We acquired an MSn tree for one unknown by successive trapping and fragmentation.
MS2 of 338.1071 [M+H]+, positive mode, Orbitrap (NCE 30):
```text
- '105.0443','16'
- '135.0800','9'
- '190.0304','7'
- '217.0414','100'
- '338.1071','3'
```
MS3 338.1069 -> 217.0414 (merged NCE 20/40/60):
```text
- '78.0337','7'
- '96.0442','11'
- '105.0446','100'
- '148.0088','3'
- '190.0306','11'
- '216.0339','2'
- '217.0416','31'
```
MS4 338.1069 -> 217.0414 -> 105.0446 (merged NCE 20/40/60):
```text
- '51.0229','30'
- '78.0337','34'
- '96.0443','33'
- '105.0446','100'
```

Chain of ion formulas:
C17H16N5OS+ -(C8H9O)-> C9H7N5S+
Question: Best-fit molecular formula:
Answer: C17H15N5OS
Question: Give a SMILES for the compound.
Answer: c1(-c2ccccn2)nnc2sc(COc3c(C)cccc3C)nn12
